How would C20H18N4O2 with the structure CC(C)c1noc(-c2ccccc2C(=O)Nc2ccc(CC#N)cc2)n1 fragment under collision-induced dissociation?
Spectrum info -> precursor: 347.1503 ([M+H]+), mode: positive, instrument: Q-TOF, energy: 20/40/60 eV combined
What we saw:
m/e | 173.0353 | 130.0296 | 90.0346 | 102.0347 | 215.0821 | 117.0456 | 145.0404
Abund | 100 | 25 | 14 | 11 | 6 | 5 | 2
